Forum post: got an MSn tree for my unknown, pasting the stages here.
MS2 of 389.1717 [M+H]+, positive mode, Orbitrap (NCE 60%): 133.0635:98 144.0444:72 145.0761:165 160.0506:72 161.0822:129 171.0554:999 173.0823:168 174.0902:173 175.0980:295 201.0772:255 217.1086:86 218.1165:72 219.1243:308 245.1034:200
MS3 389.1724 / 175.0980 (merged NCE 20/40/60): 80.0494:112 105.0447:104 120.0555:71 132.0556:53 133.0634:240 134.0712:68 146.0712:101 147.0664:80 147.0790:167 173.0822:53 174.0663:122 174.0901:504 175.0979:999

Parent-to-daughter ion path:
C21H21N6O2+, minus C12H10N2O2 gives C9H11N4+
{"formula": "C21H20N6O2", "smiles": "O=C(Nc1ccc2nc(N3CCOCC3)[nH]c2c1)c1cn[nH]c1-c1ccccc1"}
